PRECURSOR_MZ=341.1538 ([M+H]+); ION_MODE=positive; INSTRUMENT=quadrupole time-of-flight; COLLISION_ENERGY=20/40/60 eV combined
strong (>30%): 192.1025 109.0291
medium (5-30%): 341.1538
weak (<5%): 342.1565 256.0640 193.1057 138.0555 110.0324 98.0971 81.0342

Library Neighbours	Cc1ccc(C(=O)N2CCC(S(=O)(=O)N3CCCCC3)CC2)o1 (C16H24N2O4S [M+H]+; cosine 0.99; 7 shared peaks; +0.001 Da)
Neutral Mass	340.1457
Formula	C16H24N2O4S
Groups	amide, sulfonamide, piperidine, furan
Smiles	Cc1ccoc1C(=O)N1CCC(S(=O)(=O)N2CCCCC2)CC1
Name	1-(3-methylfuran-2-carbonyl)-4-(piperidine-1-sulfonyl)piperidine
